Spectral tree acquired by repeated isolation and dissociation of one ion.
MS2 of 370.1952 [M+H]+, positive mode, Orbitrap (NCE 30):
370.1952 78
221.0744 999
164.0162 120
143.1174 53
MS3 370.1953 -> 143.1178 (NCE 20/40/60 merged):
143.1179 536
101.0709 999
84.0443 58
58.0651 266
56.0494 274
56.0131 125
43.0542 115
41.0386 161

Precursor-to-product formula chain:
C21H28N3OS+ -(C14H13NS)-> C7H15N2O+
formula	C21H27N3OS
class	Organoheterocyclic compounds > Thienopyrroles
smiles	CC(C)N(CCCNC(=O)c1cc2sccc2n1C)Cc1ccccc1
